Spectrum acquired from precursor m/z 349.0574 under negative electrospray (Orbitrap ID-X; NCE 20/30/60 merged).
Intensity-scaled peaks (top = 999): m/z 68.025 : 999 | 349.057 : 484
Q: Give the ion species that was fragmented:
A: [M-H]-
Q: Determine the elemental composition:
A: C15H12F2N4O2S
Q: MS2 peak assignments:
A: 68.025 C2H2N3-
Q: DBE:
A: 11
Q: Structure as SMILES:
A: c1(F)cc(F)cc(S(=O)(=O)Nc2ccc(Cn3cncn3)cc2)c1
Q: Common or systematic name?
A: 3,5-DIFLUORO-N-{4-[(1H-1,2,4-TRIAZOL-1-YL)METHYL]PHENYL}BENZENE-1-SULFONAMIDE
